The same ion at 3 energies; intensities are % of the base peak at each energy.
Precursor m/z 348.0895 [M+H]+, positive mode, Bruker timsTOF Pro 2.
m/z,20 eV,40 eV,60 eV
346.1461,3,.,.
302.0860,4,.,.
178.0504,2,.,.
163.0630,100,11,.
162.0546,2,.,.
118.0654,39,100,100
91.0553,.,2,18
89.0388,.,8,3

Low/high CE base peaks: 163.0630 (C9H9NO2+) / 118.0654 (C8H8N+).
Can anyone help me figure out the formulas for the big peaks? 163.0630 C9H9NO2+, 118.0654 C8H8N+, 91.0553 C7H7+
Which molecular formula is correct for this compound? C17H17NO5S
Best-matching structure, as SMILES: COCc1ccc(S(=O)(=O)N2c3ccccc3CC2C(=O)O)cc1
